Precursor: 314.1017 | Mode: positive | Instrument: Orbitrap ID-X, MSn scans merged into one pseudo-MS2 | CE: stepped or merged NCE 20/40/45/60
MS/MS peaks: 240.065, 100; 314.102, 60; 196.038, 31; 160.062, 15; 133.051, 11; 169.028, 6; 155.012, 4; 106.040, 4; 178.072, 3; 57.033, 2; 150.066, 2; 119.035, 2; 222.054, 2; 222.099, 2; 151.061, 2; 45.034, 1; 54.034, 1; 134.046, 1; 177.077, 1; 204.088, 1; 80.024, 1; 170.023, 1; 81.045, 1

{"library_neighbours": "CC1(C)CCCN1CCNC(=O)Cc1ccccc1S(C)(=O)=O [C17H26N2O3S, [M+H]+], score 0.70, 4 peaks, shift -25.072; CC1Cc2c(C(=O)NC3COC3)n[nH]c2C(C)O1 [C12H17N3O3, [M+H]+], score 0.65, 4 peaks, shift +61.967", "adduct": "[M+H]+", "formula": "C12H16ClN5O3", "precursor_ion": "C12H17ClN5O3+", "fragments": "240.065 C9H11ClN5O+, 196.038 C7H7ClN5+, 178.072 C7H8N5O+, 169.028 C6H6ClN4+, 160.062 C7H6N5+, 155.012 C5H4ClN4+, 133.051 C6H5N4+", "smiles": "OCC(O)Cn1cnc(Cl)c2nc(N3CCOCC3)nc1-2"}
